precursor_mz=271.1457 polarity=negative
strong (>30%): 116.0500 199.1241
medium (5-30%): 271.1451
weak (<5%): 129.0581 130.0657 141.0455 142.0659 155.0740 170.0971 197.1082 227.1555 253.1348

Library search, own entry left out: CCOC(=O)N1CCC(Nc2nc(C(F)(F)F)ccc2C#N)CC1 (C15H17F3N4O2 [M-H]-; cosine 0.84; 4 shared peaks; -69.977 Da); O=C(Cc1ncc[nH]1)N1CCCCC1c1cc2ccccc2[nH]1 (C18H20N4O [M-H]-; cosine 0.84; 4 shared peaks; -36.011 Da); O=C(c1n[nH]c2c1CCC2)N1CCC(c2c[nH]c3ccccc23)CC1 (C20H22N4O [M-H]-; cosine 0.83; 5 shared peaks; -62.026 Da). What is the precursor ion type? [M-H]-. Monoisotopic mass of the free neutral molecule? 272.1525. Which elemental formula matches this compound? C16H20N2O2. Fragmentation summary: 227.1555 C15H19N2-; 199.1241 C13H15N2-; 116.0500 C8H6N-. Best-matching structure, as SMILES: O=C(O)CCN1CCCCC1c1cc2ccccc2[nH]1. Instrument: Bruker timsTOF Pro 2. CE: stepped 20/40/60 eV. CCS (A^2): 168.4.
